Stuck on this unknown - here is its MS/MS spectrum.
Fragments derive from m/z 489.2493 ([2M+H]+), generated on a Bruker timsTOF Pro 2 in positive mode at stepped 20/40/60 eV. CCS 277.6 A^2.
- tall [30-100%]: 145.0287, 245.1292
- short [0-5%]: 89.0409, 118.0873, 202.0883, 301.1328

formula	C14H16N2O2
groups	amide, secondary amine, benzene ring, piperazine, furan
smiles	CC1CN(C(=O)c2coc3ccccc23)CCN1
